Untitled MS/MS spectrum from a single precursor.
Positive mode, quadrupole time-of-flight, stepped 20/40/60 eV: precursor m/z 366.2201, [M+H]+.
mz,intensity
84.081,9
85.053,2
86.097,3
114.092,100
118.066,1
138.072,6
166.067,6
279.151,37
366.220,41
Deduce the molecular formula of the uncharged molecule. C19H28FN3O3
Structure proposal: CCN1CCOCC1C(=O)NCC(c1cccc(F)c1)N1CCOCC1
